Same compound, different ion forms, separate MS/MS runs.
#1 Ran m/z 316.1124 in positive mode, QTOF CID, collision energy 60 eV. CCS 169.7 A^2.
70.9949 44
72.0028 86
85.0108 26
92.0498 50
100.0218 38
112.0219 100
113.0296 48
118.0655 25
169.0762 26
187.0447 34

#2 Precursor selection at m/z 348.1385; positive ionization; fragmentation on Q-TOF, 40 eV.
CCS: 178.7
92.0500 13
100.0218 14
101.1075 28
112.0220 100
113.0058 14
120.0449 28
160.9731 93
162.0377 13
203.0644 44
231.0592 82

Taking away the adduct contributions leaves 347.1313 from 316.1124 as [M+H-CH3OH]+, 347.1312 from 348.1385 as [M+H]+.
- Formula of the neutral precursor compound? C17H21N3O3S
- What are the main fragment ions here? from the [M+H]+ precursor, 231.0592 C12H11N2OS+, 203.0644 C11H11N2S+, 120.0449 C7H6NO+, 112.0220 C5H6NS+, 100.0218 C4H6NS+
- Proposed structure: C1COC(OC)CN1C(=O)c1cccc(NCc2nc(C)cs2)c1
